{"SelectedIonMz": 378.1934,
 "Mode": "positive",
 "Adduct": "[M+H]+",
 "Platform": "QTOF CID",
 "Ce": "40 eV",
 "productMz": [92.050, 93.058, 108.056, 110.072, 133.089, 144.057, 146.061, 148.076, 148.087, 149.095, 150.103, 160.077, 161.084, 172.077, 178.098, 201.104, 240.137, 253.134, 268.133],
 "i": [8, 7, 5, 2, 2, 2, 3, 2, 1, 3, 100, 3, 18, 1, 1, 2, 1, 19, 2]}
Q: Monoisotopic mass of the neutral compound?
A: 377.1852
Q: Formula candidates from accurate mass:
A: C21H23N5O2 (+2.5 ppm), C17H29ClFN3O3 (-5.4 ppm), C16H31F4NS2 (+7.2 ppm); 59 CHNOPSFCl formulas within 10 ppm
Q: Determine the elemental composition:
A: C21H23N5O2
Q: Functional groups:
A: lactam, aniline nitrogen, benzene ring, pyridine, pyrazole
Q: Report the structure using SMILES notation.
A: Cn1cc(N2CCCC(Nc3cccc(OCc4cccnc4)c3)C2=O)cn1
Q: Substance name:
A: 1-(1-methyl-1H-pyrazol-4-yl)-3-({3-[(pyridin-3-yl)methoxy]phenyl}amino)piperidin-2-one
